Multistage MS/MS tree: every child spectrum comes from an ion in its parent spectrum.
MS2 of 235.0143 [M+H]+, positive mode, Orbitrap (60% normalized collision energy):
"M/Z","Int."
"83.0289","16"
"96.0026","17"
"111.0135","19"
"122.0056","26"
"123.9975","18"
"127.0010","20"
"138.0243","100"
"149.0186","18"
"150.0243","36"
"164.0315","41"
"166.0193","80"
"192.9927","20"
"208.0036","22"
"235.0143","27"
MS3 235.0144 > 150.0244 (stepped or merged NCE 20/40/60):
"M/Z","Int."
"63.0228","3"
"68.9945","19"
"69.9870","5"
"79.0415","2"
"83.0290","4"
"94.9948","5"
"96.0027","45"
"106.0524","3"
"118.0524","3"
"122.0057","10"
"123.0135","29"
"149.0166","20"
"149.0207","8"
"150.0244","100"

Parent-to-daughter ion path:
C8H6F3N2OS+ -(CF3O)-> C7H6N2S+
formula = C8H5F3N2OS
class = Benzothiazoles
name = riluzole
smiles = O(c1ccc2nc(N)sc2c1)C(F)(F)F
